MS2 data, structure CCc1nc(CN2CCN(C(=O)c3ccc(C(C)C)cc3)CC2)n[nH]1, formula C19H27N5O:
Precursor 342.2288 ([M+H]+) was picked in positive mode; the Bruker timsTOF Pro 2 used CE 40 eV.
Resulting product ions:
Peak m/z	147.0810	91.0546	119.0859	190.1231	245.1650
I	1000	86	66	31	24
label	C10H11O+	C7H7+	C9H11+	C12H16NO+	C15H21N2O+
